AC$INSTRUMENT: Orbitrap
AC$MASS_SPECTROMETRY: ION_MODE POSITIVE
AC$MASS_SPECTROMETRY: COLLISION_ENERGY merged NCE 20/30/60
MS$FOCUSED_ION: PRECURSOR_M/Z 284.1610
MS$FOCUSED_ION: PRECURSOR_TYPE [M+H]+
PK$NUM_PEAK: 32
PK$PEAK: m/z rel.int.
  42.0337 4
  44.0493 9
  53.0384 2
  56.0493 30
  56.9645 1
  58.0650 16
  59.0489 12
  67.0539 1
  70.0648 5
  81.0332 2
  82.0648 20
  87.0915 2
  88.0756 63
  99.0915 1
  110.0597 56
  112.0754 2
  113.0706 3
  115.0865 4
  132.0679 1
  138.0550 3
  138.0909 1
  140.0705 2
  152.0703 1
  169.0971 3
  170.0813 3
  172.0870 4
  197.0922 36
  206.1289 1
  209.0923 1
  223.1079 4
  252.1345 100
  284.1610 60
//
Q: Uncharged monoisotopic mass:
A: 283.1532
Q: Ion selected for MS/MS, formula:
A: C13H22N3O4+
Q: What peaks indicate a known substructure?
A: 70.0648 = pyrrolinium (proline/pyrrolidine immonium)
Q: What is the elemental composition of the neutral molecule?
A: C13H21N3O4
Q: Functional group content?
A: amide, lactam, methoxy
Q: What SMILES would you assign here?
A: COCCN1CC(C(=O)N2CCCNC(=O)C2)CC1=O
